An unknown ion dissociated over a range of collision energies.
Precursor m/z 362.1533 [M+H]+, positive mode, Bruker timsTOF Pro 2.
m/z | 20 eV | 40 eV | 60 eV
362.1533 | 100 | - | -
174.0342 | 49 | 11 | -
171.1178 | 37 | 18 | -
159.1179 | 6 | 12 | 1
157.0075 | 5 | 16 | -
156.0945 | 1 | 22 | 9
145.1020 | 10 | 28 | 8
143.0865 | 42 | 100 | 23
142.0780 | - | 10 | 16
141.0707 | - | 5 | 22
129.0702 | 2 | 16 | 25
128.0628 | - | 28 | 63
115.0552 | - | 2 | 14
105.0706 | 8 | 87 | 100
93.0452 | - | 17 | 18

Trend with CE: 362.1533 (C18H24N3O3S+) dominant early, 105.0706 (C8H9+) dominant late.
Annotated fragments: 171.1178 C13H15+, 159.1179 C12H15+, 157.0075 C5H5N2O2S+, 156.0945 C12H12+, 145.1020 C11H13+, 143.0865 C11H11+, 142.0780 C11H10+, 141.0707 C11H9+
Assigned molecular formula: C18H23N3O3S
Structure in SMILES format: Cc1ccccc1C1(CNc2ncccc2S(N)(=O)=O)CCOCC1
